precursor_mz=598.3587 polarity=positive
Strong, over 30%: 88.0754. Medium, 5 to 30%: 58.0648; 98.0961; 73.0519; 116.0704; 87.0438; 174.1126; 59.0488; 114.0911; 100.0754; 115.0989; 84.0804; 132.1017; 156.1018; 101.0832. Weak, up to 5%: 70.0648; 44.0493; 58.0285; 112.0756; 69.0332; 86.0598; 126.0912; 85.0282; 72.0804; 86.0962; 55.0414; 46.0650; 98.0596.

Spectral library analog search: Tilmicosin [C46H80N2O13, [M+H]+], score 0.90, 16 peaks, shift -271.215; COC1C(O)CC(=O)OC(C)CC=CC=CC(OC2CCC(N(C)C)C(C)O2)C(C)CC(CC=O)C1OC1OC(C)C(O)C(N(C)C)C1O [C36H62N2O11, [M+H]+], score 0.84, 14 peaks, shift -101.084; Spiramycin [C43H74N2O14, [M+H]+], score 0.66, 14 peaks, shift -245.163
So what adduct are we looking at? [M+H]+
Exact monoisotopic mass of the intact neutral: 597.3513
Provide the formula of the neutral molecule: C31H51NO10
Tentative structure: CCC1OC(=O)CC(O)C(C)C(OC2OC(C)C(O)C(N(C)C)C2O)C(CC=O)CC(C)C(=O)C=CC(C)=CC1CO
What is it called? Mycaminosyltylonolide
Instrument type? Orbitrap ID-X
CE: 60% (normalized)
